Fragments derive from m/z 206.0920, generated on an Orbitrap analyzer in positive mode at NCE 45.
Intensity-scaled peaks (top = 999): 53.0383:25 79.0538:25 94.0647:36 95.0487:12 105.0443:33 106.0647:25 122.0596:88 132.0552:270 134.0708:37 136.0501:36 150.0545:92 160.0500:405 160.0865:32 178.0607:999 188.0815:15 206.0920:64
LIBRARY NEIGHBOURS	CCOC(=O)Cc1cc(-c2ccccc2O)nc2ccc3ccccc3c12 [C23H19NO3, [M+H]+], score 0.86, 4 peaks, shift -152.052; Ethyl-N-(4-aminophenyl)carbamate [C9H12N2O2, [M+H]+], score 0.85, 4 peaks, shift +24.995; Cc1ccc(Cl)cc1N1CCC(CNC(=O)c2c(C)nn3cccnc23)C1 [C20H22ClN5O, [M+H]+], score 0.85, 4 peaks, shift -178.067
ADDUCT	[M+H]+
FORMULA	C10H11N3O2
FRAGMENTS	178.0607 C8H8N3O2+; 160.0500 C8H6N3O+; 132.0552 C7H6N3+
SMILES	CCn1ncc2cc(C(=O)O)c(C)nc21
